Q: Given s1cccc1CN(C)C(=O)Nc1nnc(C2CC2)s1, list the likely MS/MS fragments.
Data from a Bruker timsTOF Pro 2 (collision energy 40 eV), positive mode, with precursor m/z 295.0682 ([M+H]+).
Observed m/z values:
above 30% of base peak: 97.0112 [C5H5S+], 168.0233 [C6H6N3OS+] | 5-30%: 125.0173 [C5H5N2S+] | below 5%: 85.9696, 100.0220, 140.0288 [C5H6N3S+]
